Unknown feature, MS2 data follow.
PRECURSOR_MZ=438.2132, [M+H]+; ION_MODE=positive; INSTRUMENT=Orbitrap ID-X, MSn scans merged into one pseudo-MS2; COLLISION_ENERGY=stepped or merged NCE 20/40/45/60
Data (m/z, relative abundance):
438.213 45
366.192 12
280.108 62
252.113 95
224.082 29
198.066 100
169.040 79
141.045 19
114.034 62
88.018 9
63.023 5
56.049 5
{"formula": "C23H27N5O4", "groups": "amide; carbamate; benzene ring; piperidine; piperazine; furan; pyrimidine", "smiles": "CCOC(=O)N1CCN(C(=O)C2CCN(c3ncnc4c3oc3ccccc34)CC2)CC1"}
